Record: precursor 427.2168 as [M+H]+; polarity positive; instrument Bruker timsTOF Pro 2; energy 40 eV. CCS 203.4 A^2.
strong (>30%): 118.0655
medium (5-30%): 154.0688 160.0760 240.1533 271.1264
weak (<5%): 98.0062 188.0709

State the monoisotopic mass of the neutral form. 426.2089. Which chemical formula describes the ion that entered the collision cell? C23H31N4O2S+. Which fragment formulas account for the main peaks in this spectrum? 160.0760 C10H10NO+; 154.0688 C8H12NS+; 118.0655 C8H8N+. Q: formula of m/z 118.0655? C8H8N+. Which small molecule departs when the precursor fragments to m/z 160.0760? C13H21N3OS. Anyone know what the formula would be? C23H30N4O2S. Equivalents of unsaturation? 11. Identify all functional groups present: amide, tertiary amine, benzene ring, piperazine, thiazole. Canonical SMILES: CC(=O)N1c2ccccc2CC1C(=O)N1CCN(Cc2csc(C(C)(C)C)n2)CC1.
